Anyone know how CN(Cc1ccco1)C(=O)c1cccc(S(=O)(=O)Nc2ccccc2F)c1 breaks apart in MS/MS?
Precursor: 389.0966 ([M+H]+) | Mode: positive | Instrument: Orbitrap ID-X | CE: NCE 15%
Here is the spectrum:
30-100%: 81.0331, 278.0282. 5-30%: 321.0703, 389.0962.
